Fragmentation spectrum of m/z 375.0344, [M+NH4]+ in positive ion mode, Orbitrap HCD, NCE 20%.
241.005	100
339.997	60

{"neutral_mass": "357.0005", "formula": "C12H14Cl2FNO4S", "fragments": "339.997 C12H13Cl2FNO3S+", "class": "Benzenesulfonyl compounds", "smiles": "CS(=O)(=O)c1ccc(C(O)C(CF)NC(=O)C(Cl)Cl)cc1", "name": "Florfenicol"}
